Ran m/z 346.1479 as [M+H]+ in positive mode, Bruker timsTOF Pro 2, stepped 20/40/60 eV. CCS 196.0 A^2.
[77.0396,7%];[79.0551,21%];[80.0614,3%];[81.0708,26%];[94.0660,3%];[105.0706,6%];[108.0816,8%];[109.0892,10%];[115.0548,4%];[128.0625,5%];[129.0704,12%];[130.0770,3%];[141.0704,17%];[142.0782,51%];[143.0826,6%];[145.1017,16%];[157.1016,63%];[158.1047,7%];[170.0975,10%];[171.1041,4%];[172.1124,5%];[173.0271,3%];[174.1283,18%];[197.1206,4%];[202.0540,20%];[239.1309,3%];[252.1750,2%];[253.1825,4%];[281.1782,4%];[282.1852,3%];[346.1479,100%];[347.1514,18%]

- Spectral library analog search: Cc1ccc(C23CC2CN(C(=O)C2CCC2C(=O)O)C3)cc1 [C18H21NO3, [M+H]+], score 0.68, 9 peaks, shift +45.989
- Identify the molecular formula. C19H23NO3S
- Top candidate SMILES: C(=O)(C1CC2(C1)CS(=O)(=O)C2)N1CC=C(c2cccc(C)c2)CC1
